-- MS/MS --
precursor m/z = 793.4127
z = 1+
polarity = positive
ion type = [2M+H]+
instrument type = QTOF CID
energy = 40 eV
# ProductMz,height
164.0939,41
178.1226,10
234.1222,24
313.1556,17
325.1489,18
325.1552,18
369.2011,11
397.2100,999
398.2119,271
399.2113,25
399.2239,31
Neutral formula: C19H24N8O2
Annotate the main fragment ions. 397.2100 C19H25N8O2+, 164.0939 C7H10N5+
Any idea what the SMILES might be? c12c(nnn1C1CCOCC1)CCC(c1nc(-c3cnc(NCC)cn3)no1)C2
